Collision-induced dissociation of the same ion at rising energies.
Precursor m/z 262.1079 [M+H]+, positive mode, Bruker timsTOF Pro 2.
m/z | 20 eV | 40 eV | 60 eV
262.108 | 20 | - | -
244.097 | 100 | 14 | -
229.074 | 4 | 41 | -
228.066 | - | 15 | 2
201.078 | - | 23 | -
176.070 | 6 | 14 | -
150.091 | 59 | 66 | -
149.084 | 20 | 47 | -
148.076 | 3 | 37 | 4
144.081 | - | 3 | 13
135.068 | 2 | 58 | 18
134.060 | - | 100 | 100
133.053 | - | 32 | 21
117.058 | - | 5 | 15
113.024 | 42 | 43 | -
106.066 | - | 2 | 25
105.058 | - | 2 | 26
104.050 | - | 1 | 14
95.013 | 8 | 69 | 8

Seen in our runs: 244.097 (C14H14NO3+) tops the low-energy scan, 134.060 (C8H8NO+) tops the high-energy scan.
{"formula": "C14H15NO4", "smiles": "COc1ccc2c(c1)CCN2C(=O)C1(C(=O)O)CC1"}
